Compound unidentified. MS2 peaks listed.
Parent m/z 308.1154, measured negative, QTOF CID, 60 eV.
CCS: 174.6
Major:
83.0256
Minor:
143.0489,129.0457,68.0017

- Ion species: [M-H]-
- Best-matching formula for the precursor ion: C16H14N5O2-
- Peak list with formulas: 83.0256 C3H3N2O-
- Anyone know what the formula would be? C16H15N5O2
- Unsaturation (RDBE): 12
- What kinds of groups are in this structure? amide, pyridine
- SMILES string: Cc1nc(C2(NC(=O)c3ccnc4ccncc34)CCC2)no1
